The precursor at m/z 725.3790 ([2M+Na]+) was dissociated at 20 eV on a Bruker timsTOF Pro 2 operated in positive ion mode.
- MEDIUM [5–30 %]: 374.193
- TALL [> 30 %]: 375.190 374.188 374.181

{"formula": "C21H25N3O2"}
